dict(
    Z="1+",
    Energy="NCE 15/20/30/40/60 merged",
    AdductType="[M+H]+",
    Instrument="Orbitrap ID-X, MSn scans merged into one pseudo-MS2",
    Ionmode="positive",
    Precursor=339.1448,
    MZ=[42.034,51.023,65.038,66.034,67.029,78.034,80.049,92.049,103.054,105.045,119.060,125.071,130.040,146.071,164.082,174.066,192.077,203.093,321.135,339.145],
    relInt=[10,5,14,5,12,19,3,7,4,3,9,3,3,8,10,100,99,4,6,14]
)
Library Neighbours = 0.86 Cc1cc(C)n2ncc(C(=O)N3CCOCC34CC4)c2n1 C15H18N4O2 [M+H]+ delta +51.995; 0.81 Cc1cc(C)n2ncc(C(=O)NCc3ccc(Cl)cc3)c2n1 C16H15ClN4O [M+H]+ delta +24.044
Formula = C18H18N4O3
Fragments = 174.066 C9H8N3O+; 146.071 C8H8N3+; 42.034 C2H4N+
Groups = carboxylic acid; amide; benzene ring; pyrazole; pyrimidine
Smiles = Cc1cc(C)n2ncc(C(=O)NCC(C(=O)O)c3ccccc3)c2n1
